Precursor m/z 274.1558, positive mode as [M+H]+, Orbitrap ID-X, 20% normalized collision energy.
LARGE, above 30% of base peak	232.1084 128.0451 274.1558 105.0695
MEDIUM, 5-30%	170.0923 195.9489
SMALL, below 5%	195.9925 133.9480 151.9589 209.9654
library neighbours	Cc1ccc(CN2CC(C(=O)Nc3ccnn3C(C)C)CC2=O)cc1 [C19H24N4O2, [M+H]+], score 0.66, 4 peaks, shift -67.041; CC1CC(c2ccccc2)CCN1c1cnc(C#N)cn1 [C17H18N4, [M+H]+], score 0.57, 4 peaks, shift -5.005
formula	C15H19N3O2
precursor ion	C15H20N3O2+
fragments	232.1084 C12H14N3O2+, 170.0923 C7H12N3O2+, 128.0451 C4H6N3O2+, 105.0695 C8H9+
rdbe	8
smiles	C(C)(C)n1c(=O)cc(NC(C)c2ccccc2)[nH]c1=O
name	Mavacamten
